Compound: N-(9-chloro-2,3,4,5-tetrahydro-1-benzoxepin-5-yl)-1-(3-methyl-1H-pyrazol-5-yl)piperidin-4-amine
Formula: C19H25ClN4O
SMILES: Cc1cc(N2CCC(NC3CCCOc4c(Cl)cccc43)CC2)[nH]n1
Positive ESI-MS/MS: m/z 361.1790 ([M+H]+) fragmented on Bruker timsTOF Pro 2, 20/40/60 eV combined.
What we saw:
**>30%** 361.1801, 181.1456, 181.0422, 164.1189, 146.0732, 145.0658, 110.0723
**5-30%** 141.0109, 136.0879, 131.0501, 125.0161, 117.0709, 115.0550
**<5%** 153.0477, 127.0551, 108.0564
CCS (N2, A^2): 181.8
